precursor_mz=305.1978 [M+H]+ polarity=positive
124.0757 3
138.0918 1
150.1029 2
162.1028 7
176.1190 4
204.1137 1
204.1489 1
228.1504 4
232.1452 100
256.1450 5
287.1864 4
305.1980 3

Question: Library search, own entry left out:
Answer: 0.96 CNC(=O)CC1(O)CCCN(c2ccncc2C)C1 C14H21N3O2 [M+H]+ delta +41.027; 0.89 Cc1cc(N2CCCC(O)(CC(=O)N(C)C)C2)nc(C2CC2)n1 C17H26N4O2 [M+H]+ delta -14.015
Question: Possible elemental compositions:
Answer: C13H25FN4O3 (-1.8 ppm), C16H24N4O2 (+2.0 ppm), C16H32OS2 (+3.5 ppm); 12 CHNOPSFCl formulas within 10 ppm
Question: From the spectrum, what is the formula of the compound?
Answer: C16H24N4O2
Question: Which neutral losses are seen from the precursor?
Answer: H2O (water) to 287.1864
Question: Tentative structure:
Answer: CNC(=O)CC1(O)CCCN(c2cc(C)nc(C3CC3)n2)C1
Question: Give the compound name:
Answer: 2-[1-(2-cyclopropyl-6-methylpyrimidin-4-yl)-3-hydroxypiperidin-3-yl]-N-methylacetamide
Question: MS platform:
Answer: Bruker timsTOF Pro 2
Question: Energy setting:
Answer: 40 eV
Question: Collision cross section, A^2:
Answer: 172.9
